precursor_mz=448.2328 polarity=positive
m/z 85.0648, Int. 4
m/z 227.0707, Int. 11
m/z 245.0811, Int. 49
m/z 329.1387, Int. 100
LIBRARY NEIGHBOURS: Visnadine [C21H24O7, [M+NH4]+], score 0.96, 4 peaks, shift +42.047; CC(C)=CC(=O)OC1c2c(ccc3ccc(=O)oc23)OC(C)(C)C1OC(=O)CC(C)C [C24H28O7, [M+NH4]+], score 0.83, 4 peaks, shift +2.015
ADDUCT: [M+NH4]+
NEUTRAL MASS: 430.1992
FORMULA: C24H30O7
NP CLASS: Shikimates and Phenylpropanoids; Coumarins
SMILES: CC(C)CC(=O)OC1c2c(ccc3ccc(=O)oc23)OC(C)(C)C1OC(=O)CC(C)C
INSTRUMENT: Orbitrap ID-X
COLLISION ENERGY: NCE 20
